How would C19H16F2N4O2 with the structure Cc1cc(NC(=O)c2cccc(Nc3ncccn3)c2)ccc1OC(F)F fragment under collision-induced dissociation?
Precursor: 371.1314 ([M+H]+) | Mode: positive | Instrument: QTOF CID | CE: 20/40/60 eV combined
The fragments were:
idx	ProductMz	rel. int. %
1	371.1316	40
2	303.1242	9
3	198.0669	98
4	172.0785	13
5	170.0719	100
6	143.0609	9
7	122.0604	8
8	92.0493	4
Ion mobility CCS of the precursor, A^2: 190.3
